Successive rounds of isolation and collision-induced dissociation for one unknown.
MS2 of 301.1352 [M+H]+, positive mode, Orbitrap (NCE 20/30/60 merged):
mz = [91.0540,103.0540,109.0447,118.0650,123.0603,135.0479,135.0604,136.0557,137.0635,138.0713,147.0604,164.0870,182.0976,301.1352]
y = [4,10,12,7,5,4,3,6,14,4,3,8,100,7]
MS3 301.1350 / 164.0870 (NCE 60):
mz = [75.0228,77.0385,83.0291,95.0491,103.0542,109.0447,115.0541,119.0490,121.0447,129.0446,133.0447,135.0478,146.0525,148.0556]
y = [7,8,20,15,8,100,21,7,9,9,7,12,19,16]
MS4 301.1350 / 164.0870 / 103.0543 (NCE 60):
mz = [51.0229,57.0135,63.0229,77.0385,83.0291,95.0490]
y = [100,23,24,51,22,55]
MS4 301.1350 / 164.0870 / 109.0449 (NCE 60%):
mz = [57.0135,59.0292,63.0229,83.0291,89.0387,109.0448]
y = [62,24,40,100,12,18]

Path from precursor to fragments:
C17H18FN2O2+, minus C7H7NO2 gives C10H11FN+, minus C2H4FN gives C8H7+
C17H18FN2O2+, minus C7H7NO2 gives C10H11FN+, minus C3H5N gives C7H6F+
Elemental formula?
C17H17FN2O2
SMILES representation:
Fc1ccc(C2CN(C(=O)Nc3ccccc3)CCO2)cc1
